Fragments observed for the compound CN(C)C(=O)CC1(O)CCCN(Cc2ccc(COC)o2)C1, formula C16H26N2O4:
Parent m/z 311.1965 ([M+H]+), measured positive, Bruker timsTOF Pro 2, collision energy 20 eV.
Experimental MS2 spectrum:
S [above 30% of base peak]: 125.0604,187.1449,279.1710
M [5-30%]: 97.0654,169.1342,216.1027,261.1606,311.1971
W [below 5%]: 166.1111,174.0921,192.1028
